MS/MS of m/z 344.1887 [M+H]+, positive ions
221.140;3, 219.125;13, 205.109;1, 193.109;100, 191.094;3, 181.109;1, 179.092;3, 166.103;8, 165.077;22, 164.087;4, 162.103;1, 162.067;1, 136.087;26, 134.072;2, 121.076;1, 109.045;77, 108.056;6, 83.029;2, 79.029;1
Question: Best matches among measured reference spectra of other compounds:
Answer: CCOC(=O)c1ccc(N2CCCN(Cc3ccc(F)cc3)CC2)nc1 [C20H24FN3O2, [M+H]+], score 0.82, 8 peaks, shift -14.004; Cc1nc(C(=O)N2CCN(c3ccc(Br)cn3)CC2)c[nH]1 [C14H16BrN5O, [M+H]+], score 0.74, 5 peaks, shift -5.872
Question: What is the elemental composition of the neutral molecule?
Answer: C18H22FN5O
Question: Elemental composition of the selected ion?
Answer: C18H23FN5O+
Question: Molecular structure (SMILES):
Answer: CNC(=O)c1ccc(N2CCCN(Cc3ccccc3F)CC2)nn1
Question: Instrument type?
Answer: Bruker timsTOF Pro 2
Question: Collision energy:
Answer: 40 eV
Question: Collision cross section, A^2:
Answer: 178.0
